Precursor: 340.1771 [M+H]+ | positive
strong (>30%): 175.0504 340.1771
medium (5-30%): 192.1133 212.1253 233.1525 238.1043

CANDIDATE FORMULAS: C18H21N5O2 (+0.9 ppm), C15H25ClF3N3 (+2.7 ppm), C13H22ClN9 (+3.4 ppm), C16H26N3O3P (-4.0 ppm); 17 CHNOPSFCl formulas within 5 ppm
FORMULA: C18H21N5O2
RDBE: 11
GROUPS: amide, piperidine, furan, pyrazole
SMILES: c1(C(=O)N2CCC(c3ccnn3C)CC2)ccc(-c2cnn(C)c2)o1
INSTRUMENT: Orbitrap ID-X
COLLISION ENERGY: NCE 20%
